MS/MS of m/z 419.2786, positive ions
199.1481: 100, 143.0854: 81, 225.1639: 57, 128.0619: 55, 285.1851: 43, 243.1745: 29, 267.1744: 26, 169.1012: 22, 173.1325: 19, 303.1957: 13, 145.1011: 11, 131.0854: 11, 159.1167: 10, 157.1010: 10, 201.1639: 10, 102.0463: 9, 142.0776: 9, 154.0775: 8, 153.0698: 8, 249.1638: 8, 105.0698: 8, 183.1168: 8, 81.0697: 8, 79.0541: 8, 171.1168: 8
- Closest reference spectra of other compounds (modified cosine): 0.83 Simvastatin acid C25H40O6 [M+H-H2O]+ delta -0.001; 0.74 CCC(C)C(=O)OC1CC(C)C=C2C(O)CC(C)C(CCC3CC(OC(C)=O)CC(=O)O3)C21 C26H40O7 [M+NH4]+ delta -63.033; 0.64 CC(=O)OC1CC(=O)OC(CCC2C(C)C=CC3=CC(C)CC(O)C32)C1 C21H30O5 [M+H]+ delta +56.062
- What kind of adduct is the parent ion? [M+H]+
- Candidate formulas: C25H38O5 (-1.4 ppm), C16H32F2N10O (-3.7 ppm), C13H36ClFN10O2 (+4.3 ppm), C23H37F3O3 (+4.4 ppm), C29H38S (+4.5 ppm); 23 CHNOPSFCl formulas within 5 ppm
- Neutral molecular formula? C25H38O5
- Assign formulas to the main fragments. 285.1851 C19H25O2+; 225.1639 C17H21+; 199.1481 C15H19+; 143.0854 C11H11+; 128.0619 C10H8+
- Neutral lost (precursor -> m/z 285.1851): C6H14O3
- Class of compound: Organoheterocyclic compounds > Lactones
- Biosynthetic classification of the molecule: Polyketides; Cyclic polyketides
- Moieties: ester; lactone; alcohol
- Putative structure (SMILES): CCC(C)(C)C(=O)OC1CC(C)C=C2C=CC(C)C(CCC3CC(O)CC(=O)O3)C21
- What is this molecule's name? simvastatin
- Known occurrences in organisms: Neosartorya udagawae, Aspergillus udagawae
- Which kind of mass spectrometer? Orbitrap ID-X, MSn scans merged into one pseudo-MS2
- Energy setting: merged NCE 15/20/40/60
